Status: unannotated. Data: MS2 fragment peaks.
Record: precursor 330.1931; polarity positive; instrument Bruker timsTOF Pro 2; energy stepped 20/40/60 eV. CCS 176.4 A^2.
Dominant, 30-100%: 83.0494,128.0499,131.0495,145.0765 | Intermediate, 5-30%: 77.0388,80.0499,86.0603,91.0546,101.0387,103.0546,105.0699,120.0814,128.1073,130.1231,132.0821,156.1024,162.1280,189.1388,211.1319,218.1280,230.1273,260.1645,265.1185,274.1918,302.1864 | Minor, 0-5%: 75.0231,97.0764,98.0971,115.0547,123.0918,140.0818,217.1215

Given [M+H]+, one obtains M = 330.1931 - 1.0073 = 329.1858 Da.
How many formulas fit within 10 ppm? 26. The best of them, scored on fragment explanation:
C14H24FN5O3 -1.5 ppm, 60%
C17H23N5O2 +2.0 ppm, 98%
C15H28N3O3P -3.1 ppm, 60%
C16H28ClN3O2 -3.6 ppm, 48%
C14H27N5O2S -8.3 ppm, 51%
Selected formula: C17H23N5O2 (error +2.0 ppm, RDBE 9).
With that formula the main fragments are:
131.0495 C9H7O+, loss of C8H17N5O
130.1231 C7H16NO+, loss of C10H8N4O
128.1073 C7H14NO+, loss of C10H10N4O
120.0814 C8H10N+, loss of C9H14N4O2
105.0699 C8H9+, loss of C9H15N5O2
103.0546 C8H7+, loss of C9H17N5O2
101.0387 C8H5+, loss of C9H19N5O2
86.0603 C4H8NO+, loss of C13H16N4O
83.0494 C5H7O+, loss of C12H17N5O
Fragment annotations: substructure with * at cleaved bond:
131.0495 *C(=O)C(*)Cc1ccccc1
130.1231 *N(CC)CC1CCOC1
128.1073 *N(CC)CC1CCOC1
105.0699 *C(*)Cc1ccccc1
Solution: N-ethyl-N-[(oxolan-3-yl)methyl]-3-phenyl-2-(1H-1,2,3,4-tetrazol-1-yl)propanamide (C17H23N5O2), SMILES CCN(CC1CCOC1)C(=O)C(Cc1ccccc1)n1cnnn1.
FYI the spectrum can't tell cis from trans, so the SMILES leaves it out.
